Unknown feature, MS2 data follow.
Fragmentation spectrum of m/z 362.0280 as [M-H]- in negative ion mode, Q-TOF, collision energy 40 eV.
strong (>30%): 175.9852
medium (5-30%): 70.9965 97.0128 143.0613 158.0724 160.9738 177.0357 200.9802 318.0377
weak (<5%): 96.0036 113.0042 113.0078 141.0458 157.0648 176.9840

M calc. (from [M-H]-): 362.0280 + 1.0073 = 363.0353 Da
Candidates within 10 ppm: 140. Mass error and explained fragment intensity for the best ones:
C8H10F4N5O5P -0.8 ppm, 100%
C15H13N3O4S2 +1.5 ppm, 100%
C12H14FN3O5S2 -1.7 ppm, 100%
C12H9ClF3N5O3 +1.9 ppm, 100%
Tied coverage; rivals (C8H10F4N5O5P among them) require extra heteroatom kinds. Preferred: C15H13N3O4S2, +1.5 ppm, RDBE 11.
So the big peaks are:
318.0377 C14H12N3O2S2-, loss of carbon dioxide (CO2)
175.9852 C5H6NO2S2-, loss of C10H6N2O2
160.9738 C5H5O2S2-, loss of C10H7N3O2
158.0724 C9H8N3-, loss of C6H4O4S2
143.0613 C9H7N2-, loss of C6H5NO4S2
141.0458 C9H5N2-, loss of C6H7NO4S2
97.0128 C5H5S-, loss of C10H7N3O4S
Here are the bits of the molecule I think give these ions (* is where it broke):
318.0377 *c1sc(S(=O)(=O)Nc2ccn(-c3ccccc3)n2)cc1C
175.9852 *NS(=O)(=O)c1cc(C)c(*)s1
160.9738 *c1sc(S(*)(=O)=O)cc1C
158.0724 *Nc1ccn(-c2ccccc2)n1
Output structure Cc1cc(S(=O)(=O)Nc2ccn(-c3ccccc3)n2)sc1C(=O)O, formula C15H13N3O4S2.
